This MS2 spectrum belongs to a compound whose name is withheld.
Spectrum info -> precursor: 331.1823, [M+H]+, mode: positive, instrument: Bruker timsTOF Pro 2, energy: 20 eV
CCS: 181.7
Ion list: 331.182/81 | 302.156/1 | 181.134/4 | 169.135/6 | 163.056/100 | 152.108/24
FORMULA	C19H23FN2O2
NAME	(1R,2S)-N-[(5-fluoro-3-methyl-1-benzofuran-2-yl)methyl]-2-(piperidin-4-yl)cyclopropane-1-carboxamide
SMILES	Cc1c(CNC(=O)C2CC2C2CCNCC2)oc2ccc(F)cc12
